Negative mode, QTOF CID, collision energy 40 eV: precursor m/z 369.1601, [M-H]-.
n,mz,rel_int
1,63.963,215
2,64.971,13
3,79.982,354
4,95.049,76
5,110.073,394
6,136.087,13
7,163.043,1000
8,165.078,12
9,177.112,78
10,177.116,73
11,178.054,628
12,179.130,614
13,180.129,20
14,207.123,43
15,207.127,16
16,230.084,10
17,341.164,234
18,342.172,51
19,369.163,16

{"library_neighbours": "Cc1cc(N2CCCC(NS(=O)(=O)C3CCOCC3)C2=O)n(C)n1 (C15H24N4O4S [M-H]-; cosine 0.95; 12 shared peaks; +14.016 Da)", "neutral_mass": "370.1675", "candidate_formulas": "C16H26N4O4S (-0.3 ppm), C14H28F2N4OS2 (+0.3 ppm), C14H20F2N8O2 (-1.0 ppm), C17H27F4O2P (-3.0 ppm), C12H25F2N6O3P (-5.4 ppm); 72 CHNOPSFCl formulas within 10 ppm", "formula": "C16H26N4O4S", "neutral_losses": "CO (carbon monoxide) to 341.164", "smiles": "Cc1cc(N2CCCC(NS(=O)(=O)CCC3CCCO3)C2=O)n(C)n1", "name": "N-[1-(1,3-dimethyl-1H-pyrazol-5-yl)-2-oxopiperidin-3-yl]-2-(oxolan-2-yl)ethane-1-sulfonamide"}
